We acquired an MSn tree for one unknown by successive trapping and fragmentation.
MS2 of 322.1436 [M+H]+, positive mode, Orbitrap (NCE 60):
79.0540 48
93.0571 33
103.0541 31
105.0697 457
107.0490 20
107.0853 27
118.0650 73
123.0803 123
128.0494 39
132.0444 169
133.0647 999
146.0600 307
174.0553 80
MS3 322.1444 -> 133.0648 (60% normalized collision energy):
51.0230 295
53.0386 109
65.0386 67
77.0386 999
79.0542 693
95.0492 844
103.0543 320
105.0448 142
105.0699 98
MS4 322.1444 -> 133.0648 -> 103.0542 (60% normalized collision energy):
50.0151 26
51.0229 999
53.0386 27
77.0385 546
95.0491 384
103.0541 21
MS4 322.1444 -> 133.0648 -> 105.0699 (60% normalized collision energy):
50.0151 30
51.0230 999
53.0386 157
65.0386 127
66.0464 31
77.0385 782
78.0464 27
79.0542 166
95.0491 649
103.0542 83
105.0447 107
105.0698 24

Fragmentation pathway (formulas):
C20H20NO3+ -(C11H11NO2)-> C9H9O+ -(CH2O)-> C8H7+
C20H20NO3+ -(C11H11NO2)-> C9H9O+ -(CO)-> C8H9+
formula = C20H19NO3
name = Auxinole
smiles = c1ccc2[nH]cc(C(CC(=O)c3ccc(C)cc3C)C(=O)O)c2c1
